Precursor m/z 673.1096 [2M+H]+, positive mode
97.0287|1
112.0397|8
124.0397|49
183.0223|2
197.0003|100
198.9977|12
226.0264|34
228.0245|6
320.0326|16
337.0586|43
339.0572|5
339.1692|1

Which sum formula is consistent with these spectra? C15H13ClN2O5
MS2 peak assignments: 337.0586 C15H14ClN2O5+; 320.0326 C15H11ClNO5+; 226.0264 C10H9ClNO3+; 197.0003 C9H6ClO3+; 124.0397 C6H6NO2+
Putative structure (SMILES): NC(=O)c1coc(CNC(=O)c2cc(Cl)c3c(c2)OCCO3)c1
Instrument: Bruker timsTOF Pro 2
Energy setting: 40 eV
Collision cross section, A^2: 237.5
